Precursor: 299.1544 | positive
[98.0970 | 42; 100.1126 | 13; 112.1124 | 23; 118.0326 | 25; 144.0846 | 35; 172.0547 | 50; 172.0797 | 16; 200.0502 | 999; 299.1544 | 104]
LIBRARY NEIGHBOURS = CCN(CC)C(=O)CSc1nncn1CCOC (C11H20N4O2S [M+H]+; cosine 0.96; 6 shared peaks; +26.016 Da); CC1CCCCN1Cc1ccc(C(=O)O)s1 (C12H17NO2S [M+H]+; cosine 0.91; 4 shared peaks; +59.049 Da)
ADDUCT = [M+H]+
FORMULA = C13H22N4O2S
RDBE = 5
GROUPS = amide, methoxy, thioether, piperidine
NAME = 2-{[4-(2-methoxyethyl)-4H-1,2,4-triazol-3-yl]sulfanyl}-1-(3-methylpiperidin-1-yl)ethan-1-one
SMILES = COCCn1cnnc1SCC(=O)N1CCCC(C)C1
INSTRUMENT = Bruker timsTOF Pro 2
COLLISION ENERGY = stepped 20/40/60 eV
CCS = 170.1
